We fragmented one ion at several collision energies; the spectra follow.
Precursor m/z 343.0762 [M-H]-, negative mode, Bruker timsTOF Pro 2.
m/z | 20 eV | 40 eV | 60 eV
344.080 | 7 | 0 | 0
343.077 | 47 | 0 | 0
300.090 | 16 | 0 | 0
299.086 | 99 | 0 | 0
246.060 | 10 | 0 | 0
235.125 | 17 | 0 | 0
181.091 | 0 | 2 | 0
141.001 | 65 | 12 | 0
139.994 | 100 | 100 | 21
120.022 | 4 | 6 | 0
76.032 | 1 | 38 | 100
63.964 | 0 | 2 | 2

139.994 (C6H4O2S-) rules the low-energy spectrum, and 76.032 (C6H4-) rules the high-energy one.
fragments	299.086 C16H15N2O2S-; 246.060 C13H12NO2S-; 141.001 C6H5O2S-; 139.994 C6H4O2S-; 76.032 C6H4-
formula	C17H16N2O4S
smiles	Cc1ccc(N(CCC#N)S(=O)(=O)c2ccc(C(=O)O)cc2)cc1
name	4-[(2-cyanoethyl)(4-methylphenyl)sulfamoyl]benzoic acid
